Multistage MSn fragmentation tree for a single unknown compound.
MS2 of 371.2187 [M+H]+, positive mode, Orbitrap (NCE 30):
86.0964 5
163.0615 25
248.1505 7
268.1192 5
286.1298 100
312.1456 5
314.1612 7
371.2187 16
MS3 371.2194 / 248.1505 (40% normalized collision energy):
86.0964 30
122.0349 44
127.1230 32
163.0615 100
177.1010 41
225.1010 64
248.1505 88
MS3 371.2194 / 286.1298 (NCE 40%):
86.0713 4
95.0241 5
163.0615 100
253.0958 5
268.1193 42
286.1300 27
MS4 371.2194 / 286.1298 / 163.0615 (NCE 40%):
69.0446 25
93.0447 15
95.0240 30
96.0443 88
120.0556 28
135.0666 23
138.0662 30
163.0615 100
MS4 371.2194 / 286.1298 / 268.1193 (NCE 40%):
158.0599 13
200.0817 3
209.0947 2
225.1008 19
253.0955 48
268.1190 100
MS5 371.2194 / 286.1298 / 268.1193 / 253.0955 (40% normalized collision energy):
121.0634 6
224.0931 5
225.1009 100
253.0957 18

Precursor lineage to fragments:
C19H27N6O2+, minus C7H9NO gives C12H18N5O+
C19H27N6O2+, minus C5H11N gives C14H16N5O2+, minus C7H9NO gives C7H7N4O+
C19H27N6O2+, minus C5H11N gives C14H16N5O2+, minus H2O gives C14H14N5O+, minus CH3 gives C13H11N5O+
Formula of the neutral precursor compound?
C19H26N6O2
Structural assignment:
COc1ccc(NC(=O)c2cnc(N3CCN(C(C)C)CC3)nc2N)cc1
